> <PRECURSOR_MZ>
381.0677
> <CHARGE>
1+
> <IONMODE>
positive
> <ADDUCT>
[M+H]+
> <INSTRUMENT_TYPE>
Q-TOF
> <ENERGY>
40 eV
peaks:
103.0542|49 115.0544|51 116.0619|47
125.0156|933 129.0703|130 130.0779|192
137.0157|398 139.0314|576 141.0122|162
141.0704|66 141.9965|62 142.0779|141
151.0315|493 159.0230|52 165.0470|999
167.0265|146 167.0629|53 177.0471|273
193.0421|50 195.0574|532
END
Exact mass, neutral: 380.0598. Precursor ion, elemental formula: C17H18ClN2O4S+. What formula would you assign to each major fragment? 195.0574 C11H12ClO+; 177.0471 C11H10Cl+; 165.0470 C10H10Cl+; 151.0315 C9H8Cl+; 139.0314 C8H8Cl+; 137.0157 C8H6Cl+; 130.0779 C10H10+; 125.0156 C7H6Cl+. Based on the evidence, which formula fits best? C17H17ClN2O4S. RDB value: 10. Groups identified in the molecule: carboxylic acid; amide; benzene ring; thiazole; aryl chloride. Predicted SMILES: O=C(O)c1csc(CNC(=O)C2(c3ccc(Cl)cc3)CCOCC2)n1.
